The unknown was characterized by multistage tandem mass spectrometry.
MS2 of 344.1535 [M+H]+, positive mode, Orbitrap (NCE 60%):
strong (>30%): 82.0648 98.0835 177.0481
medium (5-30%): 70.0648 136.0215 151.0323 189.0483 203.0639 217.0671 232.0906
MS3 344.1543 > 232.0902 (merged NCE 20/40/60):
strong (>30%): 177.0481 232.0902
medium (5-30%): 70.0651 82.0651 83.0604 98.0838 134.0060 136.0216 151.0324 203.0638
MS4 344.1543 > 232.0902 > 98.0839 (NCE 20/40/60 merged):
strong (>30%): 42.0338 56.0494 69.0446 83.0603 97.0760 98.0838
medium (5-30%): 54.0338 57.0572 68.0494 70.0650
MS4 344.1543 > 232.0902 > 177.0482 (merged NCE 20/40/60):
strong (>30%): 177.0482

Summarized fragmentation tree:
C17H22N5OS+ -(C5H8N2O)-> C12H14N3S+ -(C7H4NS)-> C5H10N2+
C17H22N5OS+ -(C5H8N2O)-> C12H14N3S+ -(C3H5N)-> C9H9N2S+
Chemical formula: C17H21N5OS. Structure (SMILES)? CC(C)c1noc(CN2CCN(c3nsc4ccccc34)CC2)n1.
